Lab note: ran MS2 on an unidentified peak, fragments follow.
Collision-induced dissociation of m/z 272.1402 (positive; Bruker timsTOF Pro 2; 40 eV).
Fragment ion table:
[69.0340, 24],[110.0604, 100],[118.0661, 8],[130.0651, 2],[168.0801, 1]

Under [M+H]+, neutral M equals 272.1402 - 1.0073 = 271.1329 Da.
Of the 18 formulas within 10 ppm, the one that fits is C15H17N3O2 (+3.1 ppm, RDBE 9).
Assigned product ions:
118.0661 C8H8N+, loss of C7H10N2O2
110.0604 C6H8NO+, loss of C9H10N2O
Candidate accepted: Cc1nc(CN2c3ccccc3CC2C(N)=O)c(C)o1, C15H17N3O2.
